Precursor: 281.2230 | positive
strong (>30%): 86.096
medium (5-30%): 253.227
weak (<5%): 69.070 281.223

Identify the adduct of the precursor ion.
[M+H-NH3]+
Uncharged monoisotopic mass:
297.2416
Possible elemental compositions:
C16H31N3O2 (+2.2 ppm), C9H28FN9O (+7.4 ppm)
Which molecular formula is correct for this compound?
C16H31N3O2
Elucidated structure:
C(N)(=O)C(NC(=O)NCC1CCCCCCC1)C(C)(C)C
MS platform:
Bruker timsTOF Pro 2
Collision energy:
20 eV
Collision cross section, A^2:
173.8
